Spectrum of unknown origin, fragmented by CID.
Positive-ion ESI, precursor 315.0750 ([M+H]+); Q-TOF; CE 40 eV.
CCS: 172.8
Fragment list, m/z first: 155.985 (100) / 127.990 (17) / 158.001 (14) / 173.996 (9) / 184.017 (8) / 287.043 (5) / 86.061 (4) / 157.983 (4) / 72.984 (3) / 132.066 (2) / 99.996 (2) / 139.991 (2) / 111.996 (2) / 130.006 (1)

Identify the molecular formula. C13H15ClN2O5. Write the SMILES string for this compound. CCOc1ncc(C(=O)N2CCOCC2C(=O)O)cc1Cl.
